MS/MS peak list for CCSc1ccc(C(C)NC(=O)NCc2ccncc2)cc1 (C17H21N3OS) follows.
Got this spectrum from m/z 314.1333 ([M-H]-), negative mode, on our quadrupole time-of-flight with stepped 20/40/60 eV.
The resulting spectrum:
[78.034 48] "C5H4N-" / [105.045 20] "C6H5N2-" / [105.048 12] / [108.004 20] "C6H4S-" / [133.041 69] "C7H5N2O-" / [134.007 100] / [177.025 18] "C9H7NOS-" / [314.138 35]
Ion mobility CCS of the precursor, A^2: 182.8
